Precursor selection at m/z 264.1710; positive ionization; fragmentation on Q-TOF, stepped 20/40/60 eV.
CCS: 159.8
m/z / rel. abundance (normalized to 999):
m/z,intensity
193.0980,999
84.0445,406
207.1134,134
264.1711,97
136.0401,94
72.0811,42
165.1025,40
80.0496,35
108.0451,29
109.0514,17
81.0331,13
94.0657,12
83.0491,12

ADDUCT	[M+H]+
NEUTRAL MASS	263.1634
FRAGMENTS	207.1134 C11H15N2O2+, 193.0980 C10H13N2O2+, 165.1025 C9H13N2O+, 136.0401 C7H6NO2+, 84.0445 C4H6NO+, 80.0496 C5H6N+, 72.0811 C4H10N+
FORMULA	C14H21N3O2
SMILES	O=C(NCC(c1ccco1)N1CCCC1)N1CCC1
